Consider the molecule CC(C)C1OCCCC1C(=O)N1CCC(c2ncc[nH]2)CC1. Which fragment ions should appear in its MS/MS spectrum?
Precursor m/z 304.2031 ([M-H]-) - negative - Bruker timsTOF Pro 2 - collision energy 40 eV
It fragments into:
106.0539:8 121.0773:70 133.0765:3 148.0879:3 150.1039:100 170.1194:3 304.2020:5
CCS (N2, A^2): 181.8
